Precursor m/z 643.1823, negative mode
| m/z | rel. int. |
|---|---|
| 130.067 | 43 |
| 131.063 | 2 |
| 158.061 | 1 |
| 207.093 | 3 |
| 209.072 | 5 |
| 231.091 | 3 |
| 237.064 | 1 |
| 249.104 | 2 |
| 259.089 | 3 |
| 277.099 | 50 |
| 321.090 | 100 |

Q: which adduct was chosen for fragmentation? [2M-H]-. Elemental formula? C18H14N2O4. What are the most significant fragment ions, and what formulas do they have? 321.090 C18H13N2O4-; 277.099 C17H13N2O2-; 209.072 C13H9N2O-. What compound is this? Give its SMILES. O=C(O)c1coc(C(=O)Nc2ccccc2Nc2ccccc2)c1. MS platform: Bruker timsTOF Pro 2. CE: stepped 20/40/60 eV. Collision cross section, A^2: 251.2.
